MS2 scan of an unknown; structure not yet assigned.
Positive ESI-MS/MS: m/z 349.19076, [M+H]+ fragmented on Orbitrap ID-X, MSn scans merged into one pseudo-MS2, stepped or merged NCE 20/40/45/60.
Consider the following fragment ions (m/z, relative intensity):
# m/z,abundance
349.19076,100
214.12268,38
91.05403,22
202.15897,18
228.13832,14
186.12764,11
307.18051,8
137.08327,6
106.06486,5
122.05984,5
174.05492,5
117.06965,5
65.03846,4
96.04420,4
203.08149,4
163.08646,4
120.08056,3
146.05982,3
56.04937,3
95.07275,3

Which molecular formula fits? C22H24N2O2. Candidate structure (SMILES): O=C1CC(N2CCC(Cc3ccccc3)CC2)C(=O)N1c1ccccc1.
